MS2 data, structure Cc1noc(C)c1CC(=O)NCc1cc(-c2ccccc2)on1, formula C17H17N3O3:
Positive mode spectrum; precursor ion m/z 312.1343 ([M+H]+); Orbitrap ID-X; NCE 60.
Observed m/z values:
43.018 7 C2H3O+
68.050 100 C4H6N+
82.065 7 C5H8N+
103.054 13
105.034 28
110.060 39 C6H8NO+
130.066 19 C9H8N+
146.061 5 C9H8NO+
